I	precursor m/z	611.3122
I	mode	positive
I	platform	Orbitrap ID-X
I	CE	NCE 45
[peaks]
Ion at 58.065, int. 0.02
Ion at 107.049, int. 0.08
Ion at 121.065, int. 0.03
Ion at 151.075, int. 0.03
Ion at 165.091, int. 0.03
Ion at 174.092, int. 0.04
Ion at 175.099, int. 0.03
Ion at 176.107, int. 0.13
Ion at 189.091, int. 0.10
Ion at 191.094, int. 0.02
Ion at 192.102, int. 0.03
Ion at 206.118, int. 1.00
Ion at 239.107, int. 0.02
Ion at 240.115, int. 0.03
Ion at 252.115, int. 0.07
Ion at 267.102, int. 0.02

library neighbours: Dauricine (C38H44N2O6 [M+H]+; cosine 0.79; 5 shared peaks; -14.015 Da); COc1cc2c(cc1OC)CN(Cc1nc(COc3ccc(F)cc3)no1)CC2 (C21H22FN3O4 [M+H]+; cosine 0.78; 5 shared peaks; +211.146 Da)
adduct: [M+H]+
formula: C37H42N2O6
precursor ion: C37H43N2O6+
fragments: 252.115 C17H16O2+; 206.118 C12H16NO2+; 189.091 C12H13O2+; 176.107 C11H14NO+; 174.092 C11H12NO+; 151.075 C9H11O2+; 121.065 C8H9O+; 107.049 C7H7O+
class: Organoheterocyclic compounds > Isoquinolines and derivatives > Benzylisoquinolines
smiles: COc1cc2c(cc1OC)C(Cc1ccc(O)c(Oc3cc4c(cc3OC)CCN(C)C4Cc3ccc(O)cc3)c1)N(C)CC2
name: Liensinine
